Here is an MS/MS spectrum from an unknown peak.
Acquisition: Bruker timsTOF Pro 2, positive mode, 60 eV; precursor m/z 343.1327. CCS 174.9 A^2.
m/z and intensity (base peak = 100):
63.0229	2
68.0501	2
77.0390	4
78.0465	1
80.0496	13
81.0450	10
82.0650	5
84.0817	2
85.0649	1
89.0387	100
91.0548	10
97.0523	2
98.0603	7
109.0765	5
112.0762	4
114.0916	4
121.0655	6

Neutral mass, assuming [M+H]+: 343.1327 - 1.0073 = 342.1254 Da.
75 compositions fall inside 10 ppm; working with C15H22N2O5S (+1.4 ppm; RDBE 6).
What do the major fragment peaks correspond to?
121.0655 C8H9O+, loss of C7H14N2O4S
98.0603 C5H8NO+, loss of C10H15NO4S
91.0548 C7H7+, loss of C8H16N2O5S; benzyl/tropylium
89.0387 C7H5+, loss of C8H18N2O5S
82.0650 C5H8N+, loss of C10H15NO5S
81.0450 C4H5N2+, loss of C11H18O5S
80.0496 C5H6N+, loss of C10H17NO5S
Bond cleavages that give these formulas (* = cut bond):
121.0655 *c1cccc(COC)c1
91.0548 *Cc1cccc(*)c1
89.0387 *Cc1cccc(*)c1
Top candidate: 2-(methoxymethyl)-1-[3-(methoxymethyl)benzenesulfonyl]pyrrolidine-2-carboxamide, C15H22N2O5S, SMILES c1ccc(S(=O)(=O)N2CCCC2(COC)C(N)=O)cc1COC
